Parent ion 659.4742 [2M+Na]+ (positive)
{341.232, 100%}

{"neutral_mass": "318.2420", "formula": "C18H30N4O", "fragments": "341.232 C18H30N4NaO+", "instrument": "Bruker timsTOF Pro 2", "collision_energy": "60 eV", "ccs": "255.3"}
